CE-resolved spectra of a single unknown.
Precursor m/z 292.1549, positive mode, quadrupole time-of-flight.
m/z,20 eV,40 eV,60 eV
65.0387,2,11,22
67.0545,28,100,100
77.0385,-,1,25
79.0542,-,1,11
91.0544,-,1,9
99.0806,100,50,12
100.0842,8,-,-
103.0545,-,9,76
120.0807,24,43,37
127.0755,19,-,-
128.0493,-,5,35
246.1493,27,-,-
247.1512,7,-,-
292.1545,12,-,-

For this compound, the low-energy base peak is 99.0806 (C6H11O+) and the high-energy base peak is 67.0545 (C5H7+).
- Name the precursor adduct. [M+H]+
- Which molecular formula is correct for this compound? C16H21NO4
- Compound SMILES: COCC1(C(=O)NC(Cc2ccccc2)C(=O)O)CCC1
- Which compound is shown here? 2-{[1-(methoxymethyl)cyclobutyl]formamido}-3-phenylpropanoic acid
